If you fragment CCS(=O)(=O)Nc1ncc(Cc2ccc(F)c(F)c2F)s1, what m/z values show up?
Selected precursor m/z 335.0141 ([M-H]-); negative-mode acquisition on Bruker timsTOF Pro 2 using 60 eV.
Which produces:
strong (>30%): 81.9748 [C3NS-] 193.9866 220.9991 [C10H3F2N2S-]
medium (5-30%): 131.0116 [C6H2F3-] 162.0138 168.9928 196.0027 200.9921 [C10H2FN2S-]
weak (<5%): 63.9631 [O2S-] 173.9806 175.9977 180.9872 181.9943 182.0238 182.0323 209.0240 221.9919
